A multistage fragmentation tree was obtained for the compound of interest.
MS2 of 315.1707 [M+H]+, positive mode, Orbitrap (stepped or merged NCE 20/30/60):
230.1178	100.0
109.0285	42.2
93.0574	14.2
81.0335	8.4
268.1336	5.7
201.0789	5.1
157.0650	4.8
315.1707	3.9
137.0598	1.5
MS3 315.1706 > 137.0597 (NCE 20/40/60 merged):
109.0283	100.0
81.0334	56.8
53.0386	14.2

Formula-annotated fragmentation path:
C18H23N2O3+ -(C10H14N2O)-> C8H9O2+
1. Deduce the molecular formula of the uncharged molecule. C18H22N2O3
2. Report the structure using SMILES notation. CCOc1ccc(Oc2ccc(NC(=O)C(C)CN)cc2)cc1
